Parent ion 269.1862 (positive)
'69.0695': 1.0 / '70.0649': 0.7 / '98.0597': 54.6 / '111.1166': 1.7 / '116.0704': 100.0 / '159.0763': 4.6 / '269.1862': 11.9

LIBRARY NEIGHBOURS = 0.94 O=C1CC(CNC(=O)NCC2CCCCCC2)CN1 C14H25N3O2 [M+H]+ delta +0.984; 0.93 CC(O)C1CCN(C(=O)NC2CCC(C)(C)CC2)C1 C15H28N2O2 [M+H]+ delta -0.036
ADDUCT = [M+H]+
NEUTRAL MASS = 268.1787
CANDIDATE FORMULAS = C14H24N2O3 (+0.9 ppm), C9H25ClN6O (+4.1 ppm), C8H25N6O2P (+4.7 ppm); 6 CHNOPSFCl formulas within 5 ppm
FORMULA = C14H24N2O3
FRAGMENTS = 159.0763 C6H11N2O3+; 116.0704 C5H10NO2+; 98.0597 C5H8NO+
SMILES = CC(NC(=O)NC1CC(C(=O)O)C1)C1CCCCC1
INSTRUMENT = Orbitrap ID-X
COLLISION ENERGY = NCE 20%
